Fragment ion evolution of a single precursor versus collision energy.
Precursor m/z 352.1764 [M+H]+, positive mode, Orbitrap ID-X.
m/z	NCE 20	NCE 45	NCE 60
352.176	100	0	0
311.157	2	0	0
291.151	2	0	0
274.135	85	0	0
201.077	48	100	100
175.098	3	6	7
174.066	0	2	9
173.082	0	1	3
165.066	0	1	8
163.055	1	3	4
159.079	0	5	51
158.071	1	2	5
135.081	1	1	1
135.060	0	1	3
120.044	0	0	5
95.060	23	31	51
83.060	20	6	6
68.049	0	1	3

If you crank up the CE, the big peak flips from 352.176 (C19H22N5O2+) to 201.077 (C10H9N4O+).
Q: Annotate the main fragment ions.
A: 201.077 C10H9N4O+; 159.079 C9H9N3+; 83.060 C4H7N2+
Q: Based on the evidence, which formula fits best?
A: C19H21N5O2
Q: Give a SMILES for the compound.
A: N(Cc1ccc(-n2ccnc2)nc1)C(=O)NCCc1cccc(OC)c1
